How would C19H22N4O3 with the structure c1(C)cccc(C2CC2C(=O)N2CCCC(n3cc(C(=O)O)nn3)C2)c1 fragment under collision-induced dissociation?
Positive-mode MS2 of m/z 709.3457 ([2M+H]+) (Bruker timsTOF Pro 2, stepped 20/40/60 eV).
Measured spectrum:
strong (>30%): 355.1767 242.1544 159.0806 84.0813
medium (5-30%): 311.1871 283.1810 153.1141 131.0864
CCS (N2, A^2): 270.4
